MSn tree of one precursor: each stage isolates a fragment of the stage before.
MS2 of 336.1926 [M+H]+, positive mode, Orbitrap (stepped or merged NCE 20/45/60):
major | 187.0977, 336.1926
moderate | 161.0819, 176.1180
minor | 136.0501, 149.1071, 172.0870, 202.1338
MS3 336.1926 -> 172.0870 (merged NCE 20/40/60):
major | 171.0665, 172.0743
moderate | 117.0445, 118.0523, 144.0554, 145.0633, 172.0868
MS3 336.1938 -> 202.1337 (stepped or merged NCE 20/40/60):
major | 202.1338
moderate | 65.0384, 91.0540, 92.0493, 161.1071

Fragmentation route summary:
C18H22N7+ -(C8H12N4)-> C10H10N3+
C18H22N7+ -(C6H6N4)-> C12H16N3+
Best-fit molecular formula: C18H21N7. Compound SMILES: n12ccnc(N3CCN(c4cc(C5CC5)nc(C)n4)CC3)c1ccn2.
